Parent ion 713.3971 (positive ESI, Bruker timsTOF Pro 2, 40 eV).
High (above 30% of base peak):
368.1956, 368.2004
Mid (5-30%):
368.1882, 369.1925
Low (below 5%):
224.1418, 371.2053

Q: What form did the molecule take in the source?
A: [2M+Na]+
Q: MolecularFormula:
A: C19H27N3O3
Q: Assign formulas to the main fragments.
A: 368.1956 C19H27N3NaO3+
Q: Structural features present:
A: amide; lactam; tertiary amine; benzene ring; piperidine; piperazine
Q: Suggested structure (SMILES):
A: Cc1cccc(C)c1OC1CCN(CC(=O)N2CCNC(=O)C2)CC1
